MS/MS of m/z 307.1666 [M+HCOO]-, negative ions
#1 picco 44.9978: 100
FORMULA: C15H22N2O2
SMILES: c1ccccc1CNC(=O)NC1CCCCC1CO
INSTRUMENT: Orbitrap ID-X
COLLISION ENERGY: 60% (normalized)
